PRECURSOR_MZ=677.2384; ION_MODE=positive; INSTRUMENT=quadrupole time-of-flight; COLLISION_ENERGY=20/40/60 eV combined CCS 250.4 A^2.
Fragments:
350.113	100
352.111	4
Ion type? [2M+Na]+
Uncharged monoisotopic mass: 327.1237
Which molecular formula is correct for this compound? C16H22ClNO4
